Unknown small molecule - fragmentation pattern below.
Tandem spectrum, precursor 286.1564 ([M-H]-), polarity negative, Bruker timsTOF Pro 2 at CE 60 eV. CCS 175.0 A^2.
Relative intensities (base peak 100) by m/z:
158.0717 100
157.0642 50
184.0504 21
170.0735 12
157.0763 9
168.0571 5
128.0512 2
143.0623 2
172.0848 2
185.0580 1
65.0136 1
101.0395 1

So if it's [M-H]-, the molecule itself is 286.1564 + 1.0073 = 287.1637 Da.
10 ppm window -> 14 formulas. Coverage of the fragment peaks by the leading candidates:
C7H23FN7O2P +0.7 ppm, 56%
C16H21N3O2 +1.0 ppm, 99%
C9H18FN9O +6.4 ppm, 50%
Chosen: C16H21N3O2. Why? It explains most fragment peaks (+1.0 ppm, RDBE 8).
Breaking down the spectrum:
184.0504 C10H6N3O-, loss of C6H14O
170.0735 C10H8N3-, loss of C6H12O2
168.0571 C10H6N3-, loss of C6H14O2
158.0717 C9H8N3-, loss of C7H12O2
157.0763 C10H9N2-, loss of C6H11NO2
For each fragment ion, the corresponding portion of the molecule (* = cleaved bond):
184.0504 *C(=O)Nc1cc(-c2ccccc2)nn1*
170.0735 *Cn1nc(-c2ccccc2)cc1N*
168.0571 *Cn1nc(-c2ccccc2)cc1N*
158.0717 *Nc1cc(-c2ccccc2)nn1*
The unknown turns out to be N-[1-(2-hydroxyethyl)-3-phenyl-1H-pyrazol-5-yl]-3-methylbutanamide; its formula is C16H21N3O2 and its SMILES is CC(C)CC(=O)Nc1cc(-c2ccccc2)nn1CCO.
